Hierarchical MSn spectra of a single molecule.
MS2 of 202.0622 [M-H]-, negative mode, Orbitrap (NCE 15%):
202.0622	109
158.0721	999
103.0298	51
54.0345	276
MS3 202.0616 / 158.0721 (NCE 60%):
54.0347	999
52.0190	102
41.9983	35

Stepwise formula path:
C10H8N3O2-, minus CO2 gives C9H8N3-
{"formula": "C10H9N3O2", "smiles": "Cn1nc(-c2ccncc2)cc1C(=O)O"}
